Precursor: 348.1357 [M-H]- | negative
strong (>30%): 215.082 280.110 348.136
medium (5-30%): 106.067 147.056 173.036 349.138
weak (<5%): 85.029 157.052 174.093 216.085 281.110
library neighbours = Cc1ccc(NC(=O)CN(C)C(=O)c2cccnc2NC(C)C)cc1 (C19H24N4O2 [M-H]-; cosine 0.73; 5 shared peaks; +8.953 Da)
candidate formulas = C20H19N3O3 (+1.0 ppm), C9H22ClF2N7O3 (-3.1 ppm), C15H25FNO5P (-7.0 ppm), C12H26ClF2N3O2S (+7.9 ppm), C11H22F3N3O6 (-8.9 ppm); 65 CHNOPSFCl formulas within 10 ppm
formula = C20H19N3O3
fragments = 280.110 C16H14N3O2-; 215.082 C12H11N2O2-; 174.093 C11H12NO-; 173.036 C9H5N2O2-; 147.056 C8H7N2O-; 106.067 C7H8N-
smiles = Cc1nc2cc(NC(=O)c3ccccc3N(C)C(=O)C3CC3)ccc2o1
name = N-(2-methyl-1,3-benzoxazol-5-yl)-2-(N-methylcyclopropaneamido)benzamide
instrument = Bruker timsTOF Pro 2
collision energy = stepped 20/40/60 eV
ccs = 189.0
